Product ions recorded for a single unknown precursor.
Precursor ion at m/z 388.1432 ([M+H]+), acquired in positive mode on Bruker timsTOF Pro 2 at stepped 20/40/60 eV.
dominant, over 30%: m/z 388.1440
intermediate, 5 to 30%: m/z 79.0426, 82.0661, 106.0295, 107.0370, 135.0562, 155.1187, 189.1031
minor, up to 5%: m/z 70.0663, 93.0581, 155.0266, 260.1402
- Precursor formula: C20H23ClN3O3+
- Note: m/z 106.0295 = C6H4NO+
- If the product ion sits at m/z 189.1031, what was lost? C9H10ClNO2
- MolecularFormula: C20H22ClN3O3
- What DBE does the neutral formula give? 11
- What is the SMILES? CC(Oc1ccccc1Cl)C(=O)NC1CCN(C(=O)c2ccncc2)CC1
